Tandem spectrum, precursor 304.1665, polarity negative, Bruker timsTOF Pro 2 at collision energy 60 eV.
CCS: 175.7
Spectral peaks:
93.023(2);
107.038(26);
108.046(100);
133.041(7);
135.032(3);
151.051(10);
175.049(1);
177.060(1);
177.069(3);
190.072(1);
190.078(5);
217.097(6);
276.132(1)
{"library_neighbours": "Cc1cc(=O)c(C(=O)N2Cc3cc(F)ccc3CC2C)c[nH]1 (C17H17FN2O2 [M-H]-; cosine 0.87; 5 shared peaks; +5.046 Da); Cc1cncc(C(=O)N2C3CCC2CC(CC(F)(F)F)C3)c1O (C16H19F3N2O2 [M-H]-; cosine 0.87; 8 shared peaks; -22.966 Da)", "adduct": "[M-H]-", "formula": "C16H23N3O3", "fragments": "217.097 C12H13N2O2-; 151.051 C7H7N2O2-; 133.041 C7H5N2O-; 108.046 C6H6NO-; 107.038 C6H5NO-", "rdbe": "7", "smiles": "Cc1cc(=O)c(C(=O)NC2CCCC2N2CCC(O)C2)c[nH]1"}
